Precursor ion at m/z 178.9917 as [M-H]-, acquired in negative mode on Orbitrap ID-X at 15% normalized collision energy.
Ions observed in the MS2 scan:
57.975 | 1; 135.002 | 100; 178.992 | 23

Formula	C7H4N2O2S
Fragments	135.002 C6H3N2S-
Groups	carboxylic acid, pyridine, thiazole
Smiles	O=C(O)c1ccnc2ncsc12
